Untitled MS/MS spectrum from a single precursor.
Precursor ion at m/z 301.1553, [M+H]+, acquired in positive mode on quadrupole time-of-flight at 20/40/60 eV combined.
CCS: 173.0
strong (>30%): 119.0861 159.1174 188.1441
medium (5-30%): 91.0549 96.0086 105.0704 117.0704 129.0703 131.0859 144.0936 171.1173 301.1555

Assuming [M+H]+, what neutral mass results? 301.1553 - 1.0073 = 300.1480 Da.
Note: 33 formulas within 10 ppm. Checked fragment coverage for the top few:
C17H20N2O3 +2.1 ppm, 100%
C11H21N6O2P +5.5 ppm, 100%
C10H17FN8O2 +7.2 ppm, 100%
Candidate C17H20N2O3 preferred (+2.1 ppm, RDBE 9); candidates such as C11H21N6O2P achieve the same coverage only with more heteroatom kinds.
Assigned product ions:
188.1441 C13H18N+, loss of C4H3NO3
171.1173 C13H15+, loss of C4H6N2O3
159.1174 C12H15+, loss of C5H6N2O3
144.0936 C11H12+, loss of C6H9N2O3
129.0703 C10H9+, loss of C7H12N2O3
119.0861 C9H11+, loss of C8H10N2O3
91.0549 C7H7+, loss of C10H14N2O3; benzyl/tropylium
Cleaved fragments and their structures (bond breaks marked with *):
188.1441 *CN1CCCC1c1cc(C)ccc1C
159.1174 *CCCC(*)c1cc(C)ccc1C
144.0936 *CCC(*)c1cc(C)ccc1C
129.0703 *CC(*)c1cc(C)ccc1C
Answer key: 2-{[2-(2,5-dimethylphenyl)pyrrolidin-1-yl]methyl}-1,3-oxazole-4-carboxylic acid (C17H20N2O3); SMILES Cc1ccc(C)c(C2CCCN2Cc2nc(C(=O)O)co2)c1
